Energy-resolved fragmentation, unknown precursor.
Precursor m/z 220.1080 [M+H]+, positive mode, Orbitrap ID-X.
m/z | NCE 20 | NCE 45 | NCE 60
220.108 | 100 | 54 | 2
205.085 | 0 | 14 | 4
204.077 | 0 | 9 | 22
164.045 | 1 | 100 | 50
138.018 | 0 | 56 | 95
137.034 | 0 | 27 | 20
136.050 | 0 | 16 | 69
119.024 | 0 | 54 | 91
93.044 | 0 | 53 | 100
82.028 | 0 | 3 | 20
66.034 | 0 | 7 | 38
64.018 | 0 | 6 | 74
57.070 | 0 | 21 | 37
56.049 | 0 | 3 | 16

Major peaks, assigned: 205.085 C10H11N3O2+, 204.077 C10H10N3O2+, 164.045 C7H6N3O2+, 136.050 C6H6N3O+, 57.070 C4H9+
Composition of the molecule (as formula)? C11H13N3O2
Structure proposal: CC(C)(C)c1nnc2ccc(C(=O)O)cn12
